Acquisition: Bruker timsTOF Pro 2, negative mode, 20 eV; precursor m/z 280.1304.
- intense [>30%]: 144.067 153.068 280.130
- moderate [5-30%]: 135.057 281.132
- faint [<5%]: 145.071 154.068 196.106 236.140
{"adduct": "[M-H]-", "formula": "C13H19N3O4", "fragments": "236.140 C12H18N3O2-, 144.067 C6H10NO3-, 135.057 C7H7N2O-", "groups": "carboxylic acid; amide; morpholine; pyrazole", "smiles": "Cc1n[nH]c(C)c1CC(=O)N1CCOC(CC(=O)O)C1", "name": "2-{4-[2-(3,5-dimethyl-1H-pyrazol-4-yl)acetyl]morpholin-2-yl}acetic acid"}
